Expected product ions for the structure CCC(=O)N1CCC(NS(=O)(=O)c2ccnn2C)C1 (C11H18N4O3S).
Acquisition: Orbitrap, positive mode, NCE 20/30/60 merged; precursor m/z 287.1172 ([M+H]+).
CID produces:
Dominant [above 30% of base peak]: 70.065 [C4H8N+], 231.091 [C8H15N4O2S+], 287.118 [C11H19N4O3S+]. Intermediate [5-30%]: 57.033 [C3H5O+], 68.049 [C4H6N+], 83.060 [C4H7N2+], 149.038 [C4H9N2O2S+]. Minor [below 5%]: 56.049 [C3H6N+], 97.039, 145.006 [C4H5N2O2S+].
